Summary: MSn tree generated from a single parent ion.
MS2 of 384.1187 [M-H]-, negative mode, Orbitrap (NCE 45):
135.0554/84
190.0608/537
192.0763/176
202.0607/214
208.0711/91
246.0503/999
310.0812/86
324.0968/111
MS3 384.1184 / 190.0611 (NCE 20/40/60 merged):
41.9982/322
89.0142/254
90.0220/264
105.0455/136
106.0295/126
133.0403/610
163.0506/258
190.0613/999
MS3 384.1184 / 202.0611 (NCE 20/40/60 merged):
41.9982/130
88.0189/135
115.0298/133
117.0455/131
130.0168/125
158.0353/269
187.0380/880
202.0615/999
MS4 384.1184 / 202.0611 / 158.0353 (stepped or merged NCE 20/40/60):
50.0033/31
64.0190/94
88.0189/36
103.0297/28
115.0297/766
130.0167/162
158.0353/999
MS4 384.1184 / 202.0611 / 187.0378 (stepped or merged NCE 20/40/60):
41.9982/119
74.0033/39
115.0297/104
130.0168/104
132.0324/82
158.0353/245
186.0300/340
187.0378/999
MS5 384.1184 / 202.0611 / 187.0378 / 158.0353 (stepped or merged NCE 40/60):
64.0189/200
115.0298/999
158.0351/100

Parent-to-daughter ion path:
C19H18N3O6-, minus C10H10O4 gives C9H8N3O2-
C19H18N3O6-, minus C9H10O4 gives C10H8N3O2-, minus C2H4O gives C8H4N3O-
C19H18N3O6-, minus C9H10O4 gives C10H8N3O2-, minus CH3 gives C9H5N3O2-, minus CHO gives C8H4N3O-
Formula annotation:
C19H19N3O6
Connectivity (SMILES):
COc1cccc(C2C3=C(COC3=O)Nc3c2c(=O)n(C)c(=O)n3C)c1OC
